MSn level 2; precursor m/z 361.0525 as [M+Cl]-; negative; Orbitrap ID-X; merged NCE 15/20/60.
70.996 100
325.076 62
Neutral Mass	326.0837
Formula	C16H14N4O2S
Fragments	325.076 C16H13N4O2S-
Neutral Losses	ClH (hydrogen chloride) to 325.076
Smiles	c1(C)nnsc1C(=O)NCc1cccc(Oc2ccccn2)c1
